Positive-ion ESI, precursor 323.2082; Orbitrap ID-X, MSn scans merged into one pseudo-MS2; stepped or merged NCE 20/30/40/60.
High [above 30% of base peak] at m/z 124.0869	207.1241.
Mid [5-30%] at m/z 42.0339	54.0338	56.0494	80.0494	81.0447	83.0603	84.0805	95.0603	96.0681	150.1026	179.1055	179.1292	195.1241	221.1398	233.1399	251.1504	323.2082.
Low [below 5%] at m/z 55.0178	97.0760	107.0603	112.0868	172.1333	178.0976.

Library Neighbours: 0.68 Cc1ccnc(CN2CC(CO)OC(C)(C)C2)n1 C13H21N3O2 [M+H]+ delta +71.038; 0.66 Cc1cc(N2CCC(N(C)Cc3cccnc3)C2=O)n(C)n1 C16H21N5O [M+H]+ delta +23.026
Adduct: [M+H]+
Formula: C16H26N4O3
Smiles: Cc1cc(N2CCC(N3CC(CO)OC(C)(C)C3)C2=O)n(C)n1
